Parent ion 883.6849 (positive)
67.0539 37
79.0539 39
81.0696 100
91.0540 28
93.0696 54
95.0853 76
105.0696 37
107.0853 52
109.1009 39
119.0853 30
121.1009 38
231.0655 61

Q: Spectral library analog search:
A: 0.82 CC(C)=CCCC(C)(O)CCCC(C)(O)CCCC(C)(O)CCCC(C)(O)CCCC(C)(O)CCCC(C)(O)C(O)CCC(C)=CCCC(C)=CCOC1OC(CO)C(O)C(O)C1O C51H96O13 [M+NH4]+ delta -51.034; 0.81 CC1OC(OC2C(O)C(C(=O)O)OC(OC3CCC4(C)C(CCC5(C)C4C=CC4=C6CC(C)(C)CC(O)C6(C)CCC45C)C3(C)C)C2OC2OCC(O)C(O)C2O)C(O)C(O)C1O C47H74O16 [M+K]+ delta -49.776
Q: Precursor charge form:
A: [M+H]+
Q: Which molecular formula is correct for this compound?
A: C51H94O11
Q: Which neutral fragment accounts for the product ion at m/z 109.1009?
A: C43H82O11
Q: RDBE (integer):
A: 5
Q: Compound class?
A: Prenol lipids / Polyterpenoids
Q: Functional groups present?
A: alcohol; glycoside; prenyl
Q: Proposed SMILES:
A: CC(C)=CCCC(C)(O)CCCC(C)(O)CCCC(C)(O)CCCC(C)(O)CCCC(C)(O)CCCC(C)=CCCC(C)=CCCC(C)=CCOC1OC(CO)C(O)C(O)C1O
Q: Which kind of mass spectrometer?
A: Orbitrap ID-X
Q: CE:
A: NCE 60%
